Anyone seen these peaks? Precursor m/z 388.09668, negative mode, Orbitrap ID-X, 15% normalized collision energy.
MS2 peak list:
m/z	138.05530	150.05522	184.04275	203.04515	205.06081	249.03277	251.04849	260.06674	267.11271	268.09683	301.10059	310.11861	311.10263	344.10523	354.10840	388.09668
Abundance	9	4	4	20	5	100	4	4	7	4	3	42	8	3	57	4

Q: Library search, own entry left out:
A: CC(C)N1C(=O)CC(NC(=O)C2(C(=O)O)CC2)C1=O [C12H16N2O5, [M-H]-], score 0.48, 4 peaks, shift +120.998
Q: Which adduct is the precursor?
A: [M-H]-
Q: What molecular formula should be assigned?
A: C18H19N3O5S
Q: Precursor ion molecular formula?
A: C18H18N3O5S-
Q: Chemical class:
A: Lactams / Beta lactams
Q: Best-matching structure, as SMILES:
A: Oc1ccc(C(N)C(=O)NC2C(=O)N3C(C(=O)O)=C(C=CC)CSC23)cc1
Q: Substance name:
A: Cefprozil
